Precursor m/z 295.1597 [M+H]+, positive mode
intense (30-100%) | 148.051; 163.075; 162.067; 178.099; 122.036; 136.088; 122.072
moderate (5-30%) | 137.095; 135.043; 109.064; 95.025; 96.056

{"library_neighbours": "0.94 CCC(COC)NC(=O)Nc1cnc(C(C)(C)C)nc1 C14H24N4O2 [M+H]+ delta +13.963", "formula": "C14H22N4OS", "fragments": "178.099 C9H12N3O+; 163.075 C8H9N3O+; 162.067 C8H8N3O+; 136.088 C7H10N3+; 135.043 C6H5N3O+; 122.036 C5H4N3O+; 96.056 C4H6N3+", "groups": "urea, thioether, pyrimidine", "smiles": "CSC1(CNC(=O)Nc2cnc(C(C)(C)C)nc2)CC1", "name": "1-(2-tert-butylpyrimidin-5-yl)-3-{[1-(methylsulfanyl)cyclopropyl]methyl}urea", "instrument": "Bruker timsTOF Pro 2", "collision_energy": "60 eV", "ccs": "179.0"}
